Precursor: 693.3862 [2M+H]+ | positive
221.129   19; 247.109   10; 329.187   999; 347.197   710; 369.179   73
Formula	C19H26N2O4
Fragments	347.197 C19H27N2O4+, 329.187 C19H25N2O3+
Groups	amide; lactam; alcohol; benzene ring
Smiles	CN1C(=O)C(C)(C)COc2ccc(NC(=O)CC3(O)CCCC3)cc21
Instrument	Bruker timsTOF Pro 2
Collision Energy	20 eV
Ccs	263.0
